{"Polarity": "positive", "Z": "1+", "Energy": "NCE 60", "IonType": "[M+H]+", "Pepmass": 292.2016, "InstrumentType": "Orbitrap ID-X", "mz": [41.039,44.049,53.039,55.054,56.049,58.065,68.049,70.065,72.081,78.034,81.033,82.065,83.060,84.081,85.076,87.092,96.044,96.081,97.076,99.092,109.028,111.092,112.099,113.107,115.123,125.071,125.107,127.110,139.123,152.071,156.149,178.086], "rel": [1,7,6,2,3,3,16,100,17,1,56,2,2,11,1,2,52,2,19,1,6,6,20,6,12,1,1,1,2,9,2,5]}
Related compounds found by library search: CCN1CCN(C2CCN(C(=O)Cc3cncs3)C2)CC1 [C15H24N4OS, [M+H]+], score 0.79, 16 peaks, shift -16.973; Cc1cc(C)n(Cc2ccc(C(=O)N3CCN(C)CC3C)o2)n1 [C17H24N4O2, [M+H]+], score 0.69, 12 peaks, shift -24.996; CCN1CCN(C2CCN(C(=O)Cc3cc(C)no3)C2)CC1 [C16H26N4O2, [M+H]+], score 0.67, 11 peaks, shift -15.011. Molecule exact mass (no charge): 291.1947. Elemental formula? C16H25N3O2. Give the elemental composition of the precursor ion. C16H26N3O2+. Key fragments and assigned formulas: 112.099 C6H12N2+; 97.076 C5H9N2+; 96.044 C5H6NO+; 81.033 C5H5O+; 70.065 C4H8N+. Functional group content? amide; tertiary amine; piperazine; pyrrolidine; furan. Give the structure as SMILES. CCN1CCN(C2CCN(C(=O)Cc3ccco3)C2)CC1.
